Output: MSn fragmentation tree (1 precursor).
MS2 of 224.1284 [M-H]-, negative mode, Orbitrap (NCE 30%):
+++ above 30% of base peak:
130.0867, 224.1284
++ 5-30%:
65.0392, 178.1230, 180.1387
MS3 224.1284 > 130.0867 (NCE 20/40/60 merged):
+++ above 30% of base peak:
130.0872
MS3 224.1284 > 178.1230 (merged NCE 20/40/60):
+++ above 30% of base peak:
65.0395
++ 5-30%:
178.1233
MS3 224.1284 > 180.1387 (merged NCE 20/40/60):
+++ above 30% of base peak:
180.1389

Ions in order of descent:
C12H18NO3- -(C6H6O)-> C6H12NO2-
C12H18NO3- -(CH2O2)-> C11H16NO-
C12H18NO3- -(CO2)-> C11H18NO-
Q: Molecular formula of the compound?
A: C12H19NO3
Q: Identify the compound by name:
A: 2-(Cyclopent-3-ene-1-carboxamido)-3,3-dimethylbutanoic acid
Q: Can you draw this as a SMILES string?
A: CC(C)(C)C(NC(=O)C1CC=CC1)C(=O)O
